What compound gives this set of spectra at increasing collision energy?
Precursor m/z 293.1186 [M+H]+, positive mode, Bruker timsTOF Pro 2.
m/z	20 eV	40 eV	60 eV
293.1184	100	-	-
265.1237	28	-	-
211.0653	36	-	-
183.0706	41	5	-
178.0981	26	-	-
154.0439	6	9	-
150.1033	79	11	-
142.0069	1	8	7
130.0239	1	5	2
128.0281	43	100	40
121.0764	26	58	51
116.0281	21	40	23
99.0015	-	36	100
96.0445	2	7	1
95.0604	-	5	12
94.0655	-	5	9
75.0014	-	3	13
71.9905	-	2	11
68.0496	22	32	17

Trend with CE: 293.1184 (C12H17N6OS+) dominant early, 99.0015 (C3H3N2S+) dominant late.
1. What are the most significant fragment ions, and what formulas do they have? 265.1237 C11H17N6S+; 211.0653 C8H11N4OS+; 183.0706 C7H11N4S+; 178.0981 C9H12N3O+; 150.1033 C8H12N3+; 128.0281 C4H6N3S+; 121.0764 C7H9N2+; 116.0281 C3H6N3S+
2. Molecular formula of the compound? C12H16N6OS
3. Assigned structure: Cc1cnn(C2CN(CC(=O)Nc3nnc(C)s3)C2)c1
